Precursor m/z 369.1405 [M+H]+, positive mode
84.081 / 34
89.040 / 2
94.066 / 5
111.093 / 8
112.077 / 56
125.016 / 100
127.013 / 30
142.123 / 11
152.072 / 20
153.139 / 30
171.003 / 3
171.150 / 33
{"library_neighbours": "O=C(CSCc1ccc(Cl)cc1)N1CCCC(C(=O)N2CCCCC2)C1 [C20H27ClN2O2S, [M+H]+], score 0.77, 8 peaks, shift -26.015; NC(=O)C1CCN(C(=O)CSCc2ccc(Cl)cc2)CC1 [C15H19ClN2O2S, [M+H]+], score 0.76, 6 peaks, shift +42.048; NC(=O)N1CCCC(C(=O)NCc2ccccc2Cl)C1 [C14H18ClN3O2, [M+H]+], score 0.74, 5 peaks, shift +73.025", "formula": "C18H25ClN2O2S", "precursor_ion": "C18H26ClN2O2S+", "fragments": "171.150 C9H19N2O+; 153.139 C9H17N2+; 152.072 C8H10NO2+; 142.123 C8H16NO+; 112.077 C6H10NO+; 111.093 C6H11N2+; 94.066 C6H8N+; 84.081 C5H10N+", "rdbe": "7", "smiles": "C(=O)(CSCc1cccc(Cl)c1)N1CCCC(C(=O)NCCC)C1", "name": "1-(2-{[(3-chlorophenyl)methyl]sulfanyl}acetyl)-N-propylpiperidine-3-carboxamide", "instrument": "Bruker timsTOF Pro 2", "collision_energy": "40 eV", "ccs": "183.8"}
